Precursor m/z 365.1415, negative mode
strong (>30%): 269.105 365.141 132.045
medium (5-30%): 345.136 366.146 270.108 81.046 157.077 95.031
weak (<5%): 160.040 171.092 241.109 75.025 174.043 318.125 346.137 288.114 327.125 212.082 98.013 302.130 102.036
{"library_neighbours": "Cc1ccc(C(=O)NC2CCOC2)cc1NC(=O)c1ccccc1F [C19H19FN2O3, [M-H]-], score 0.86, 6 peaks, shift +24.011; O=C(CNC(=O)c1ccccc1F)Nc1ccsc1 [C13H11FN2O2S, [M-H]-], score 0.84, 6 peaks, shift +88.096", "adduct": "[M-H]-", "candidate_formulas": "C20H19FN4O2 (-1.2 ppm), C18H18F4N4 (+5.5 ppm), C16H31O3PS2 (+9.7 ppm); 84 CHNOPSFCl formulas within 10 ppm", "formula": "C20H19FN4O2", "smiles": "c1(F)ccccc1C(=O)NCC(=O)NCc1ccccc1-n1ccnc1C", "name": "2-[(2-fluorophenyl)formamido]-N-{[2-(2-methyl-1H-imidazol-1-yl)phenyl]methyl}acetamide", "instrument": "Bruker timsTOF Pro 2", "collision_energy": "20/40/60 eV combined", "ccs": "188.7"}
